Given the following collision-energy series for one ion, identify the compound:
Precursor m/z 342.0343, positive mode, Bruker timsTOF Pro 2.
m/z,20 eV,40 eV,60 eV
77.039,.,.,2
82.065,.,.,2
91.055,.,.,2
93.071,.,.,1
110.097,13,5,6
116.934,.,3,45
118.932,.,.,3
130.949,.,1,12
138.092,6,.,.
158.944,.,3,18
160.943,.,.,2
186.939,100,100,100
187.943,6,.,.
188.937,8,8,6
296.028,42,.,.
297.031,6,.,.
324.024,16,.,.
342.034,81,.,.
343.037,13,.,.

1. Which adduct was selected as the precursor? [M+H]+
2. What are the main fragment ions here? 324.024 C14H15BrNO3+; 296.028 C13H15BrNO2+; 186.939 C6H4BrO2+; 158.944 C5H4BrO+; 130.949 C4H4Br+; 116.934 C3H2Br+; 110.097 C7H12N+
3. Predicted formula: C14H16BrNO4
4. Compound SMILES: Cc1oc(Br)cc1C(=O)N1CCC2(C(=O)O)CCCC12
